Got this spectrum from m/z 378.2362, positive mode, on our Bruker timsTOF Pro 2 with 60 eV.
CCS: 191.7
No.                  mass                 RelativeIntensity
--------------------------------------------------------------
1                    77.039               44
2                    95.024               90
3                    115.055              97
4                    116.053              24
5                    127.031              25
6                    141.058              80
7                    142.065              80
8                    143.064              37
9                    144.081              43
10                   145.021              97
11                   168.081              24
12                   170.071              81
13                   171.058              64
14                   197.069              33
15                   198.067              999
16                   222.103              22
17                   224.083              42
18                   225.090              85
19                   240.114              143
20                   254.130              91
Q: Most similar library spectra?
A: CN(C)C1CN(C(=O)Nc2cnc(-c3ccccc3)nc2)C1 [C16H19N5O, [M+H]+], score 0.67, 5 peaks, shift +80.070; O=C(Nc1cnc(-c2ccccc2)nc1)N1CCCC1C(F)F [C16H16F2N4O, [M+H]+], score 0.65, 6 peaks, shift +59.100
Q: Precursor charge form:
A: [M+H]+
Q: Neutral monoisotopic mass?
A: 377.2279
Q: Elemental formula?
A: C21H29F2N3O
Q: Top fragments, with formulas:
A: 145.021 C5H3F2N2O+; 142.065 C10H8N+; 115.055 C9H7+
Q: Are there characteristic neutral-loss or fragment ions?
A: 77.039 = phenyl
Q: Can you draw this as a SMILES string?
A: CC(C)Cn1cc(C(F)F)c(C(=O)Nc2c(C(C)C)cccc2C(C)C)n1
